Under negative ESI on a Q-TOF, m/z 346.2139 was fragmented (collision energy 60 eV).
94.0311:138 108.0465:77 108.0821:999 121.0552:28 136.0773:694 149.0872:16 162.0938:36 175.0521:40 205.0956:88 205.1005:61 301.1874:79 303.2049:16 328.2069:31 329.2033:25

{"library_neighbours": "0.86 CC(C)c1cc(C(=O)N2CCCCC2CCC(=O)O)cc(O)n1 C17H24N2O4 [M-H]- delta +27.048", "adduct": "[M-H]-", "candidate_formulas": "C19H29N3O3 (+0.8 ppm), C17H31F2N3S (+1.4 ppm), C19H29F4N (-7.0 ppm), C14H27F2N7O (-9.6 ppm); 19 CHNOPSFCl formulas within 10 ppm", "formula": "C19H29N3O3", "groups": "amide; pyridine; piperidine", "smiles": "CC(C)c1cc(C(=O)N2CCCC(CC(C)(C)C(N)=O)C2)cc(O)n1"}
